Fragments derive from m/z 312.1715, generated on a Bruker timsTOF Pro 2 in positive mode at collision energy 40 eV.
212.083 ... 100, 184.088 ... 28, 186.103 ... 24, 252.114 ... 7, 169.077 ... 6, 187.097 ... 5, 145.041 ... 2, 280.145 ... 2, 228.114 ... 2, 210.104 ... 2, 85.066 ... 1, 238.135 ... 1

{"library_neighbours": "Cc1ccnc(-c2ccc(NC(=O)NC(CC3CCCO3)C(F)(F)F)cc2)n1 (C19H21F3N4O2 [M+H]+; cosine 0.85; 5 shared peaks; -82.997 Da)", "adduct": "[M+H]+", "neutral_mass": "311.1634", "formula": "C18H21N3O2", "fragments": "252.114 C15H14N3O+; 212.083 C12H10N3O+; 186.103 C11H12N3+; 184.088 C11H10N3+; 169.077 C11H9N2+", "smiles": "COC1(CC(=O)Nc2ccc(-c3nccc(C)n3)cc2)CCC1", "name": "2-(1-methoxycyclobutyl)-N-[4-(4-methylpyrimidin-2-yl)phenyl]acetamide"}
